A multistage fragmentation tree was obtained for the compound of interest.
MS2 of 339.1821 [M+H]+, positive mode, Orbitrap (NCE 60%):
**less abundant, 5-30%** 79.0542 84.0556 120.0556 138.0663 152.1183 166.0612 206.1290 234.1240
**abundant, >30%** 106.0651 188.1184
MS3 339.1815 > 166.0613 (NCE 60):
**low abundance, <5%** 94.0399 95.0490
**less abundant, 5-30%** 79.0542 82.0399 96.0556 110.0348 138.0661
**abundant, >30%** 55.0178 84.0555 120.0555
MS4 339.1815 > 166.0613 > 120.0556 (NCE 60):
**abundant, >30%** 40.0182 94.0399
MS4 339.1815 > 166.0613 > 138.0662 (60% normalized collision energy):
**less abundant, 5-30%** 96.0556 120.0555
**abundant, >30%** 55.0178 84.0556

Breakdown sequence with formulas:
C19H23N4O2+ -(C12H15N)-> C7H8N3O2+ -(CH2O2)-> C6H6N3+
C19H23N4O2+ -(C12H15N)-> C7H8N3O2+ -(CO)-> C6H8N3O+
Q: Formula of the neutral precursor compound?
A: C19H22N4O2
Q: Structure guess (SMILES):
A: O=C(Nc1cc(C2CCCC2)[nH]n1)C1CC(=O)N(c2ccccc2)C1
